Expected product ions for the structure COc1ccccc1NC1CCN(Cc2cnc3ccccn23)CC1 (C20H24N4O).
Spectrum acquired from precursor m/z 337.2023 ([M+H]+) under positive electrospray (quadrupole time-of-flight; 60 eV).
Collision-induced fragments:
{"mz_values": [77.039, 78.034, 108.045, 118.065, 119.061, 130.066, 131.061, 132.045, 132.081, 133.053, 133.076, 133.089, 134.060, 144.082, 146.061, 148.076, 160.076, 161.084, 176.107],
 "intensity_values": [2, 18, 2, 4, 100, 7, 58, 2, 7, 6, 3, 4, 3, 30, 39, 9, 32, 74, 18],
 "ion": ["C6H5+", "C5H4N+", "C6H6NO+", "C8H8N+", "C7H7N2+", "C9H8N+", "C8H7N2+", "C8H6NO+", "C9H10N+", "", "C8H9N2+", "C9H11N+", "C8H8NO+", "C10H10N+", "C9H8NO+", "C9H10NO+", "C10H10NO+", "", "C11H14NO+"]}
